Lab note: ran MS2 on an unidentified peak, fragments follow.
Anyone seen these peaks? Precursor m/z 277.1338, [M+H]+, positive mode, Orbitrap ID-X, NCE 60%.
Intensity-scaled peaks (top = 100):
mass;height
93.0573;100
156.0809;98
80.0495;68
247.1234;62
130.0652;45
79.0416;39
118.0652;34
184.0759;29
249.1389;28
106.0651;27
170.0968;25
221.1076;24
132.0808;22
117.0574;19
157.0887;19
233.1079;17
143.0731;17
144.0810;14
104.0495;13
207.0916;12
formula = C18H16N2O
name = SC66
smiles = O=C1C(=Cc2ccncc2)CCCC1=Cc1ccncc1
